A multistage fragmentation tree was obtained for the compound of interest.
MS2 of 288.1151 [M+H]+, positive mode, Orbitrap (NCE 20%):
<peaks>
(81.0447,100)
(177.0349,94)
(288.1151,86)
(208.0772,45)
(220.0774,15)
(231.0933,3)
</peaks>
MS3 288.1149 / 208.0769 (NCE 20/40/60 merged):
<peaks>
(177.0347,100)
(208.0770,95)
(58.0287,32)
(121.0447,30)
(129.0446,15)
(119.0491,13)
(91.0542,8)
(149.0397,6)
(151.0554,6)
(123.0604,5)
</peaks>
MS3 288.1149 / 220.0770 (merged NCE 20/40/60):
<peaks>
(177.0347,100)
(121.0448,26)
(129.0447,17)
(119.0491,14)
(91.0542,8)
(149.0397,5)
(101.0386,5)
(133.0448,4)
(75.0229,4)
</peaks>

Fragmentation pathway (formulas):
C15H15FN3O2+, minus C4H4N2 gives C11H11FNO2+
C15H15FN3O2+, minus C3H4N2 gives C12H11FNO2+
1. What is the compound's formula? C15H14FN3O2
2. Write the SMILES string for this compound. Cc1c(C(=O)N(C)Cc2cn[nH]c2)oc2ccc(F)cc12
